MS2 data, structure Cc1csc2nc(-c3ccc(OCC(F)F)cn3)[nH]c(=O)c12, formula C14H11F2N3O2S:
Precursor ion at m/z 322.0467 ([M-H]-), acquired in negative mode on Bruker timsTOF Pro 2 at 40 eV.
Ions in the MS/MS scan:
over 30%: 257.027 [C12H7N3O2S-] 119.025. 5 to 30%: 229.031 228.023 [C11H6N3OS-] 202.020.
CCS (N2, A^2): 176.7
